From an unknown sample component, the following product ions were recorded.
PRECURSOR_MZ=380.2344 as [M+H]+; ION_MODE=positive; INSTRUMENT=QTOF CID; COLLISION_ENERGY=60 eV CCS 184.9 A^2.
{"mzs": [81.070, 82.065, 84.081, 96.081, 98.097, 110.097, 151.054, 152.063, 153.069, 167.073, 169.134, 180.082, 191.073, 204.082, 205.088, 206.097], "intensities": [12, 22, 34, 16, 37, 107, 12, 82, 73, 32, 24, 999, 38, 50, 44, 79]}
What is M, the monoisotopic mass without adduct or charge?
379.2260
Can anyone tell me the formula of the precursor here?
C23H30N3O2+
What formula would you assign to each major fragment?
206.097 C15H12N+, 205.088 C15H11N+, 204.082 C15H10N+, 191.073 C14H9N+, 180.082 C13H10N+, 110.097 C7H12N+, 98.097 C6H12N+, 84.081 C5H10N+
Fragment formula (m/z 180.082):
C13H10N+
Single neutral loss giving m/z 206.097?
C8H18N2O2
Any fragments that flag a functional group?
84.081 = tetrahydropyridinium (piperidine type)
Molecular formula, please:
C23H29N3O2
Unsaturation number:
11
Detected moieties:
amide, alcohol, tertiary amine, benzene ring, indole, piperidine
Predicted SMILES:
C1(CNC(C)=O)CCN(CC(O)Cn2c3ccccc3c3ccccc32)CC1
